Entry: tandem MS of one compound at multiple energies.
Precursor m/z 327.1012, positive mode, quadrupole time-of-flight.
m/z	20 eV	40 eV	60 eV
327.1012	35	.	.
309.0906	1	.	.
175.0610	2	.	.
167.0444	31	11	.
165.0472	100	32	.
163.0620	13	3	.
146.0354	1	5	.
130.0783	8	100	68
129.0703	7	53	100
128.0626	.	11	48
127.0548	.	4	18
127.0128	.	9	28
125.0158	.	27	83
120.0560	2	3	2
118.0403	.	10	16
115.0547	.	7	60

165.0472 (C10H10Cl+) dominates at low energy and 129.0703 (C10H9+) at high energy.
adduct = [M+H]+
fragments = 165.0472 C10H10Cl+; 163.0620 C7H7N4O+; 130.0783 C10H10+; 129.0703 C10H9+; 128.0626 C10H8+; 127.0548 C10H7+; 125.0158 C7H6Cl+; 118.0403 C6H4N3+
formula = C17H15ClN4O
smiles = O=C(NC(c1ccc(Cl)cc1)C1CC1)c1nccn2ccnc12
